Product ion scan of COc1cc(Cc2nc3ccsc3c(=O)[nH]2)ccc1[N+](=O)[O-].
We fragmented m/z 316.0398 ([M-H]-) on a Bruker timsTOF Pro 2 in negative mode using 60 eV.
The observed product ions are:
{"data": [[118.0301, 100.0, "C7H4NO-"], [144.0454, 26.6], [146.0249, 67.0, "C8H4NO2-"], [176.0232, 55.0], [201.0143, 17.9], [214.0201, 15.9], [215.0286, 16.6], [225.0134, 37.2, "C12H5N2OS-"], [226.0207, 36.5], [227.0277, 24.9, "C12H7N2OS-"], [238.0087, 26.0, "C12H4N3OS-"], [239.0304, 17.0, "C13H7N2OS-"], [241.0102, 14.2], [253.0074, 18.6, "C13H5N2O2S-"], [254.0159, 47.1, "C13H6N2O2S-"], [269.0029, 18.9, "C13H5N2O3S-"]]}
CCS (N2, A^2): 172.4
